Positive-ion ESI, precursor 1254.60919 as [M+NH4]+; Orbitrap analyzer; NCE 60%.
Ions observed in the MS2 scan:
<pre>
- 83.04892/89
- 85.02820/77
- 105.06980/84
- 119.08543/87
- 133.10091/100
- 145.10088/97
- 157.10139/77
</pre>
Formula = C58H92O28
Class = Lipids and lipid-like molecules > Prenol lipids > Terpene glycosides
Name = Butyroside C
Smiles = CC1OC(OC2C(O)COC(OC3C(C)OC(OC4C(OC(=O)C56CCC(C)(C)CC5C5=CCC7C8(C)CC(O)C(OC9OC(C(=O)O)C(O)C(O)C9O)C(C)(CO)C8C(O)CC7(C)C5(C)CC6)OCC(O)C4O)C(O)C3O)C2O)C(O)C(O)C1O
Main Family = Sapotaceae
